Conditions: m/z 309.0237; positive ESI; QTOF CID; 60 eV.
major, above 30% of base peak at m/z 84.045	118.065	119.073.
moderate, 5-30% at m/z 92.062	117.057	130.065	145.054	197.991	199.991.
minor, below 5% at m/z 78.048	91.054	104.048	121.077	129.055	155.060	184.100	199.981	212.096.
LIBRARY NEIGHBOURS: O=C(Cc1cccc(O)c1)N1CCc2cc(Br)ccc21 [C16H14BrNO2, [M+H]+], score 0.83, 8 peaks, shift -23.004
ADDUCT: [M+H]+
FORMULA: C13H13BrN2O2
PRECURSOR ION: C13H14BrN2O2+
DIAGNOSTIC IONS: 91.054 = benzyl/tropylium
GROUPS: amide, lactam, benzene ring, aryl bromide
SMILES: O=C1CCC(C(=O)N2CCc3ccc(Br)cc32)N1
